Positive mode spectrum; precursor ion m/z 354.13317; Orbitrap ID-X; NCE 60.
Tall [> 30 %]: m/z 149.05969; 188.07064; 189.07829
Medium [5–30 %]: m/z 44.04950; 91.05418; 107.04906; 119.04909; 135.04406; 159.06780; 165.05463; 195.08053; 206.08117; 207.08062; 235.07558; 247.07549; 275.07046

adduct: [M]+
formula: C20H20NO5+
smiles: C1c2ccc3c(c2C[N+]2(C)CCc4cc5c(cc4C12O)OCO5)OCO3
name: Hydroprotopine
